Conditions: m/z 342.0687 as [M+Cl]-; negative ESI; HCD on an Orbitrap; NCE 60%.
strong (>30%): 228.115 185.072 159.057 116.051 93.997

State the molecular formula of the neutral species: C14H17N3O3S. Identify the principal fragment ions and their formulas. 228.115 C13H14N3O-, 185.072 C11H9N2O-, 159.057 C9H7N2O-, 116.051 C8H6N-, 93.997 CH4NO2S-. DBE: 8. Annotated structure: CS(=O)(=O)N1CCN(C(=O)c2cccc3cc[nH]c23)CC1.
